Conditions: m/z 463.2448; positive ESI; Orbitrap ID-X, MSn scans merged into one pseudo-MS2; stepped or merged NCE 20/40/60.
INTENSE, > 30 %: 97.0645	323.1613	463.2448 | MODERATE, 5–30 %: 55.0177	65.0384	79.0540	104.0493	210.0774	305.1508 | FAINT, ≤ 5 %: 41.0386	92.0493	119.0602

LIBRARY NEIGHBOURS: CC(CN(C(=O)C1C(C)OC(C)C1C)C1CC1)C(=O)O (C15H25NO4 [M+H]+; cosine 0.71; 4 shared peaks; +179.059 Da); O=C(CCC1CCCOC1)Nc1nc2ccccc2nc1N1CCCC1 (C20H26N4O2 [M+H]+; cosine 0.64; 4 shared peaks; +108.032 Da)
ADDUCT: [M+H]+
CANDIDATE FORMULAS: C25H38N2O2S2 (+0.1 ppm), C17H40ClN4O6P (+0.3 ppm), C25H30N6O3 (-0.9 ppm), C18H41ClFN4O2PS (+3.2 ppm), C14H33ClF2N10O3 (-4.0 ppm); 83 CHNOPSFCl formulas within 5 ppm
FORMULA: C25H30N6O3
PRECURSOR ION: C25H31N6O3+
FRAGMENTS: 323.1613 C17H19N6O+, 305.1508 C17H17N6+, 210.0774 C11H8N5+, 97.0645 C6H9O+, 55.0177 C3H3O+
GROUPS: aniline nitrogen, benzene ring, morpholine, pyrazole, pyrimidine
SMILES: Nc1ccc(-c2nc(N3CC4CCC(C3)O4)c3cnn(C4CCC5(CC4)OCCO5)c3n2)cc1
